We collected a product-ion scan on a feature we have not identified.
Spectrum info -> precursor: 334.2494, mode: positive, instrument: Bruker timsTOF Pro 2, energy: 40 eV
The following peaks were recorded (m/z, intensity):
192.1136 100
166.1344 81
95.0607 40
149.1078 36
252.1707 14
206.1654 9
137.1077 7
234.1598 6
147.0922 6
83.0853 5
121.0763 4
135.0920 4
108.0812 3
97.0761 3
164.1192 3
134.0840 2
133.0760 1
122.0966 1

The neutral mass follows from [M+H]+ as 334.2494 - 1.0073 = 333.2421 Da.
My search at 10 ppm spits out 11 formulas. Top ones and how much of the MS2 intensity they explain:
C12H31N9S -0.6 ppm, 42%
C19H31N3O2 +1.5 ppm, 96%
C12H28FN9O +6.1 ppm, 44%
C17H30F3N3 +8.8 ppm, 43%
C15H27N9 +9.5 ppm, 63%
The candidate C19H31N3O2 wins on explained fragment intensity; error +1.5 ppm, RDBE 6.
Going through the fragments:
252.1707 C13H22N3O2+, loss of C6H10
192.1136 C10H14N3O+, loss of C9H18O
166.1344 C9H16N3+, loss of C10H16O2
149.1078 C9H13N2+, loss of C10H19NO2
95.0607 C5H7N2+, loss of C14H25NO2
Annotated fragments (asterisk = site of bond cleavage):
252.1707 *OC(CC)C(=O)N1CCC(Cc2cnn(C)c2)C1
192.1136 *C(=O)N1CCC(Cc2cnn(C)c2)C1
166.1344 *N1CCC(Cc2cnn(C)c2)C1
149.1078 *CCC(C*)Cc1cnn(C)c1
Solution: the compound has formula C19H31N3O2 and SMILES C1CCCCC1OC(CC)C(=O)N1CCC(Cc2cnn(C)c2)C1.
